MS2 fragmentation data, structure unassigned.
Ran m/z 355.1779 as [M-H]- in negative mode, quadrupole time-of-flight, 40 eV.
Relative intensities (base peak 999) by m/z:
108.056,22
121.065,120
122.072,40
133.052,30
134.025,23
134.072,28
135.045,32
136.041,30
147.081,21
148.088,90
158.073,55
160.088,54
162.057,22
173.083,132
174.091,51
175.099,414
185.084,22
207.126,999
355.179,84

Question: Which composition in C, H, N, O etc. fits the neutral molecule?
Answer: C19H24N4O3
Question: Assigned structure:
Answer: COC1CC(c2nc(C3CC3)n[nH]2)N(Cc2cccc3c2OCCO3)C1
